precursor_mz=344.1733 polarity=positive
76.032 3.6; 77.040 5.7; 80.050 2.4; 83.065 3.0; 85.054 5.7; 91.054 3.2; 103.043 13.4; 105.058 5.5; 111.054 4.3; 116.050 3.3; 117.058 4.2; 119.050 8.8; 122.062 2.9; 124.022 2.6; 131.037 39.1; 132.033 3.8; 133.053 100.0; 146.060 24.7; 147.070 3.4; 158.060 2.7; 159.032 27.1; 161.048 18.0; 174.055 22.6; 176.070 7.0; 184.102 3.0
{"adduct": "[M+H]+", "formula": "C17H21N5O3", "precursor_ion": "C17H22N5O3+", "smiles": "COc1ccc(-n2cc(C(=O)N3CCC4(CNCCO4)C3)nn2)cc1", "instrument": "Bruker timsTOF Pro 2", "collision_energy": "60 eV"}
